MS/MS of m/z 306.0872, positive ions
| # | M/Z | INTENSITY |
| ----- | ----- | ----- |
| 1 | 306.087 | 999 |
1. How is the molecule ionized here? [M+H]+
2. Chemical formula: C17H11N3O3
3. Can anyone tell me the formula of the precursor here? C17H12N3O3+
4. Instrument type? Orbitrap ID-X
5. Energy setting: NCE 20
